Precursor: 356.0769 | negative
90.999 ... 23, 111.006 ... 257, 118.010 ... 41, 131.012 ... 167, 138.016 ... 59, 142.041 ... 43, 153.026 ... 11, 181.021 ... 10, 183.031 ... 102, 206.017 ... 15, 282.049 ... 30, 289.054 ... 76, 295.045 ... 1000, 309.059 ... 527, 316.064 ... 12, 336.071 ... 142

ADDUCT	[M-H]-
FORMULA	C17H10F3N5O
PRECURSOR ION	C17H9F3N5O-
FRAGMENTS	309.059 C16H7F2N4O-; 295.045 C15H5F2N4O-; 111.006 C6HF2-
SMILES	Cc1nc(NC(=O)c2c(F)cc(F)cc2F)n(-c2ccc(C#N)cc2)n1
INSTRUMENT	Bruker timsTOF Pro 2
COLLISION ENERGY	stepped 20/40/60 eV
CCS	177.8
